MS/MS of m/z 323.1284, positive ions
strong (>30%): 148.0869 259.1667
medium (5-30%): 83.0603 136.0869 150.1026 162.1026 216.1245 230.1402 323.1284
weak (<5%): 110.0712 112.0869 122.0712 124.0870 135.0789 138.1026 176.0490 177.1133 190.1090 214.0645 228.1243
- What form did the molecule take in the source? [M+H]+
- Formula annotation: C13H18N6O2S
- SMILES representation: Cc1ccc(N2CC(N(C)S(=O)(=O)c3nccn3C)C2)nn1
- MS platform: Orbitrap ID-X
- Energy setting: NCE 20%
